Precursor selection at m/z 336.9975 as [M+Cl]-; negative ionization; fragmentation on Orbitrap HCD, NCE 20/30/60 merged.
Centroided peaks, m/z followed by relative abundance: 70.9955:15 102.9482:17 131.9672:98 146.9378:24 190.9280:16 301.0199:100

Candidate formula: C15H11ClN2OS. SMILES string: Cc1nc(Cl)sc1C(=O)Nc1ccc2ccccc2c1.
